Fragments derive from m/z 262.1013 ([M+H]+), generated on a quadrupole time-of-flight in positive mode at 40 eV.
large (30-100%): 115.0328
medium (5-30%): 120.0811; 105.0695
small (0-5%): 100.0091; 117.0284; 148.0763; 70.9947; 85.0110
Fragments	120.0811 C8H10N+; 115.0328 C4H7N2S+; 105.0695 C8H9+; 100.0091 C3H4N2S+
Formula	C13H15N3OS
Smiles	C(=O)(Nc1ccc(C)cc1C)c1snnc1CC
